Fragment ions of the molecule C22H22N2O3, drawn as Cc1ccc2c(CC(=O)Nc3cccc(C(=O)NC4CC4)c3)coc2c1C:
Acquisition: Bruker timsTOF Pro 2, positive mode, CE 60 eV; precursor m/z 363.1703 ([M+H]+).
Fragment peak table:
low, ≤ 5 %: [63.023; 91.054; 92.050; 115.054; 116.062; 131.086; 191.086; 192.088; 193.090; 217.089; 219.079; 235.097]
mid, 5–30 %: [206.097; 207.104; 220.080; 234.091]
high, > 30 %: [90.034; 118.029; 146.024; 159.081]
Collision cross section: 199.9
